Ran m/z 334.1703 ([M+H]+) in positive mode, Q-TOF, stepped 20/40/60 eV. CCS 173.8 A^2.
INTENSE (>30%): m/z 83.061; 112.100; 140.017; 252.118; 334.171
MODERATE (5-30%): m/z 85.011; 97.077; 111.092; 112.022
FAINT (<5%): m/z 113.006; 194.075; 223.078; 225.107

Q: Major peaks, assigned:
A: 252.118 C12H18N3OS+; 140.017 C6H6NOS+; 112.100 C6H12N2+; 112.022 C5H6NS+; 111.092 C6H11N2+; 97.077 C5H9N2+; 83.061 C4H7N2+
Q: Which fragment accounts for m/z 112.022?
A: C5H6NS+
Q: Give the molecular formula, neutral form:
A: C16H23N5OS
Q: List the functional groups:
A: amide, tertiary amine, piperazine, imidazole, thiazole
Q: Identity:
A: 1-ethyl-4-(4-ethyl-1,3-thiazole-5-carbonyl)-2-(1-methyl-1H-imidazol-2-yl)piperazine
Q: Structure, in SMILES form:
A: CCc1ncsc1C(=O)N1CCN(CC)C(c2nccn2C)C1
